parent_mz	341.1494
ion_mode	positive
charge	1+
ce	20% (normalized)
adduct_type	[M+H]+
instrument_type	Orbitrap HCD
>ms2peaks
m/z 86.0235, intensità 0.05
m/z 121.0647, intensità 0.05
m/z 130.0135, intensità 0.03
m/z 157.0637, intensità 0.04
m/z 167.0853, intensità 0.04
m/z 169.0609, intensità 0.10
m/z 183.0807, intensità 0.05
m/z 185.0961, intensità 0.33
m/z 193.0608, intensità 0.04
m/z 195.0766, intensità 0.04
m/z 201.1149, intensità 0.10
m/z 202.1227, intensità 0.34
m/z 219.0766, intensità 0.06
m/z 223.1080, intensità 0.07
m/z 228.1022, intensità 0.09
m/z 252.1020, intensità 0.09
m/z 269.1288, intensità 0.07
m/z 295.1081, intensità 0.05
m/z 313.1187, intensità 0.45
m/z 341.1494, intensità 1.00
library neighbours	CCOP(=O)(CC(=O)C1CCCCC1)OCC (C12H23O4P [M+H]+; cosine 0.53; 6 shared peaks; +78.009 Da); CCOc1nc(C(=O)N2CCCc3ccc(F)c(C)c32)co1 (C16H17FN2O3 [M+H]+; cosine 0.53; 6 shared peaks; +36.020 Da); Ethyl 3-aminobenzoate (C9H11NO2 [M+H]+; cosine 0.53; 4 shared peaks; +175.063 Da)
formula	C19H20N2O4
fragments	313.1187 C17H17N2O4+, 269.1288 C16H17N2O2+, 228.1022 C14H14NO2+, 223.1080 C11H15N2O3+, 202.1227 C13H16NO+, 201.1149 C13H15NO+, 185.0961 C13H13O+, 169.0609 C7H9N2O3+
neutral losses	C2H4 (ethylene) to 313.1187
smiles	CCOc1nc(C(=O)N2CCCC3(C=Cc4ccccc4O3)C2)co1
